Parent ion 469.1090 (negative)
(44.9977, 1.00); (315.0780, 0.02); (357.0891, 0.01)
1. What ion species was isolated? [M+HCOO]-
2. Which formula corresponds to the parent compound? C21H25ClO5S
3. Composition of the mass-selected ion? C22H26ClO7S-
4. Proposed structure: CCOc1ccc(Cc2cc(C3OC(SC)C(O)C(O)C3O)ccc2Cl)cc1
5. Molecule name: Sotagliflozin
6. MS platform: Orbitrap ID-X
7. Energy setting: 20% (normalized)
